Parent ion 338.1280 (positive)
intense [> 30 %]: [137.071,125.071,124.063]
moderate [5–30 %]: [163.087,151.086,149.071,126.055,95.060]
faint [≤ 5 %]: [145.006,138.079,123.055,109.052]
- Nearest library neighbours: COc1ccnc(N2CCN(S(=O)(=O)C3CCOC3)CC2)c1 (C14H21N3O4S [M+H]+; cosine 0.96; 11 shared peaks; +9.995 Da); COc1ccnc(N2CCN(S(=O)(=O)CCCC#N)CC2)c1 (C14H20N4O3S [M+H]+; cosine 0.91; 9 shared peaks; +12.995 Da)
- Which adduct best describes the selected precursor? [M+H]+
- Formula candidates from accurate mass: C12H21F2N5S2 (+0.2 ppm), C14H19N5O3S (-0.4 ppm), C14H25ClNO4P (-0.7 ppm), C9H22F3N5OS2 (-3.2 ppm); 29 CHNOPSFCl formulas within 5 ppm
- From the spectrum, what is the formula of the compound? C14H19N5O3S
- Major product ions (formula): 151.086 C8H11N2O+; 149.071 C8H9N2O+; 137.071 C7H9N2O+; 125.071 C6H9N2O+; 124.063 C6H8N2O+
- Annotation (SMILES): COc1ccnc(N2CCN(S(=O)(=O)c3cn[nH]c3C)CC2)c1
- Which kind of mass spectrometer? Orbitrap ID-X
- Collision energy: 60% (normalized)
